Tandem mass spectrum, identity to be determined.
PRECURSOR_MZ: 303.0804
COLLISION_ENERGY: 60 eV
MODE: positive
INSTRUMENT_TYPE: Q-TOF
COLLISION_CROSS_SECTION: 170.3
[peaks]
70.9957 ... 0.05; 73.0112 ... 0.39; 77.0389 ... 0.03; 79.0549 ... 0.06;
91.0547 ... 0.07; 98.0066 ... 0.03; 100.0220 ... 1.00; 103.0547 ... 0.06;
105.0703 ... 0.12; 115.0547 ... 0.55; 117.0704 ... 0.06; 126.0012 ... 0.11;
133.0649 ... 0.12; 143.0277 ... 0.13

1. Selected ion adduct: [M+H]+
2. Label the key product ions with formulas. 143.0277 C5H7N2OS+, 133.0649 C9H9O+, 126.0012 C5H4NOS+, 115.0547 C9H7+, 105.0703 C8H9+, 103.0547 C8H7+, 100.0220 C4H6NS+, 91.0547 C7H7+
3. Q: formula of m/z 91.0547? C7H7+
4. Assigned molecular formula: C15H14N2O3S
5. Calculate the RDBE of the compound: 10
6. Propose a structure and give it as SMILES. C(=O)(O)C1CC(NC(=O)c2scnc2C)c2ccccc21
